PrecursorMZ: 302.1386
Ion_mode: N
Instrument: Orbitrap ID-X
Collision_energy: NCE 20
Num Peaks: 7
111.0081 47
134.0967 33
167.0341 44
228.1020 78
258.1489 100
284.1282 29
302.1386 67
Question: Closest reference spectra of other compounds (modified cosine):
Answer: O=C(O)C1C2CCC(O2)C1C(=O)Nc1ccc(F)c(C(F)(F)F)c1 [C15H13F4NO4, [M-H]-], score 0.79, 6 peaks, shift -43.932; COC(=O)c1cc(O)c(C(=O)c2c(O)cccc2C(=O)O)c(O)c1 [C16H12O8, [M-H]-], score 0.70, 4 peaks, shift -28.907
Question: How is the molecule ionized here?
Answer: [M-H]-
Question: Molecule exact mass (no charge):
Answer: 303.1471
Question: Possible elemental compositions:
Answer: C12H21F4NO3 (+0.4 ppm), C15H23F2NOS (-3.2 ppm), C17H21NO4 (-3.9 ppm), C8H23FN5O4P (-4.3 ppm), C13H17N7O2 (+5.0 ppm); 13 CHNOPSFCl formulas within 5 ppm
Question: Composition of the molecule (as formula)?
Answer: C17H21NO4
Question: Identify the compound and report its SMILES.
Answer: CCc1cccc(C)c1NC(=O)C1C2CCC(O2)C1C(=O)O
